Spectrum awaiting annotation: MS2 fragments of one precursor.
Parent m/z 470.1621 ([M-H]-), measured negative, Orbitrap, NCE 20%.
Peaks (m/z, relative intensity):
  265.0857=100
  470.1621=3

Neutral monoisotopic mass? 471.1682
Composition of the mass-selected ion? C28H24NO6-
Major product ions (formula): 265.0857 C17H13O3-
m/z 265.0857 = C17H13O3-
Anyone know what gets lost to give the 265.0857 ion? C11H11NO3
Formula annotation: C28H25NO6
Unsaturation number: 17
Predicted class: Amino acids, peptides, and analogues
Please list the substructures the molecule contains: carboxylic acid, amide, benzene ring
Connectivity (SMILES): C(Cc1ccccc1)(NC(=O)COc1ccc2c(C)c(Cc3ccccc3)c(=O)oc2c1)C(=O)O
